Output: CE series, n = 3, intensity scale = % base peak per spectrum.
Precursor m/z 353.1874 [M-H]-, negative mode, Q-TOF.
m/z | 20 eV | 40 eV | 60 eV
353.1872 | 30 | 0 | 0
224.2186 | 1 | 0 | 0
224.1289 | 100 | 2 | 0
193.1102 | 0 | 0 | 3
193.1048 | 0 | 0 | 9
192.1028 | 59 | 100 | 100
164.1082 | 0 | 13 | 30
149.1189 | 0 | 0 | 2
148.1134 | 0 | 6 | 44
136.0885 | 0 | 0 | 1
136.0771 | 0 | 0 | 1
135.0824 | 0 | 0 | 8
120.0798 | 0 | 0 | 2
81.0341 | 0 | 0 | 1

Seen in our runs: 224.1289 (C12H18NO3-) tops the low-energy scan, 192.1028 (C11H14NO2-) tops the high-energy scan.
FRAGMENTS: 224.1289 C12H18NO3-; 192.1028 C11H14NO2-; 164.1082 C10H14NO-; 148.1134 C10H14N-
FORMULA: C21H26N2O3
SMILES: COC(=O)C(Cc1c[nH]c2ccccc12)NC(=O)CC1CC2CCC1C2
